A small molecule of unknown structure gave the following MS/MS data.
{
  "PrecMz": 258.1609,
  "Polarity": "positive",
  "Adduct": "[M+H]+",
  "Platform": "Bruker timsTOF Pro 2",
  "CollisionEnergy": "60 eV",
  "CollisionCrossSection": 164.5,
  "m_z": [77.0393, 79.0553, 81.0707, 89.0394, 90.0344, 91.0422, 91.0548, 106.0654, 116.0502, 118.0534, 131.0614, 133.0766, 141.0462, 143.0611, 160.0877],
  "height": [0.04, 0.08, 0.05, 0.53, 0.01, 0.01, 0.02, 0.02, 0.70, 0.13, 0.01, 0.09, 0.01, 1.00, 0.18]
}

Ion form [M+H]+; neutral M computed as 258.1609 - 1.0073 = 257.1536.
Filtering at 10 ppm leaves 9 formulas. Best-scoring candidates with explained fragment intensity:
C12H20FN3O2 -1.3 ppm, 8%
C15H19N3O +3.2 ppm, 100%
C13H24NO2P -3.3 ppm, 8%
C8H16FN9 +9.2 ppm, 75%
Top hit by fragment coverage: C15H19N3O [+3.2 ppm, RDBE 8]
Going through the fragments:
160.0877 C9H10N3+, loss of C6H10O
143.0611 C9H7N2+, loss of C6H13NO
81.0707 C6H9+, loss of C9H11N3O
79.0553 C6H7+, loss of C9H13N3O
77.0393 C6H5+, loss of C9H15N3O; phenyl
Suggested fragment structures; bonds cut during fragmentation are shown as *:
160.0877 *Nc1ncnc2cc(C)ccc12
143.0611 *c1ncnc2cc(C)ccc12
81.0707 *C1CCC(*)CC1
79.0553 *C1CCC(*)CC1
Answer: C15H19N3O, Cc1ccc2c(NC3CCC(O)CC3)ncnc2c1
